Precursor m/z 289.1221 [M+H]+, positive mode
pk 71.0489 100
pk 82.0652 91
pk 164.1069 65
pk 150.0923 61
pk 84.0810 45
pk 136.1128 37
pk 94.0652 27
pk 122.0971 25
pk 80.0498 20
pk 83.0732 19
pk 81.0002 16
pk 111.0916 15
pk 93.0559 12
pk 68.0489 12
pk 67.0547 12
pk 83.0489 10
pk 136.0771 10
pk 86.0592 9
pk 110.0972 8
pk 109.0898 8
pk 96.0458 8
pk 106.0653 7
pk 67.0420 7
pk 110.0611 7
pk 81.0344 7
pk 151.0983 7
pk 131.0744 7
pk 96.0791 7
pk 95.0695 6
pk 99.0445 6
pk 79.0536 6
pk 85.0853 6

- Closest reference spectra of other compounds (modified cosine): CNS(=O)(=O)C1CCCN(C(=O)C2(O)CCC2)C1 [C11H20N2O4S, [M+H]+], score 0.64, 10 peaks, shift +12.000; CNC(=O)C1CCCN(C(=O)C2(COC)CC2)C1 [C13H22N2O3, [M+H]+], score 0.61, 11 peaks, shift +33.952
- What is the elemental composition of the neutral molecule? C12H20N2O4S
- Label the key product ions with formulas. 164.1069 C10H14NO+; 136.1128 C9H14N+; 84.0810 C5H10N+; 82.0652 C5H8N+; 71.0489 C4H7O+
- Proposed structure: C1(C)(C(N)=O)CCN(C(=O)C2(S(C)(=O)=O)CCC2)C1
- MS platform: Bruker timsTOF Pro 2
- Energy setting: 60 eV
- CCS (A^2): 158.9
